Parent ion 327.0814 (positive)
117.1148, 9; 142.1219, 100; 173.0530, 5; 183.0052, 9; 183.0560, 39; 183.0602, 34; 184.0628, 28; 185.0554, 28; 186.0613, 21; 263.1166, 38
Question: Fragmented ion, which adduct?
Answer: [M+H]+
Question: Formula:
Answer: C14H15FN2O4S
Question: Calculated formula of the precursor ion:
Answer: C14H16FN2O4S+
Question: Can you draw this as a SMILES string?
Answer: c1cc(C#N)cc(CS(=O)(=O)N2CCCC2(C)C(=O)O)c1F
Question: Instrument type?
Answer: Bruker timsTOF Pro 2
Question: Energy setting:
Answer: 20 eV
Question: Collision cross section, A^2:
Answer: 232.4
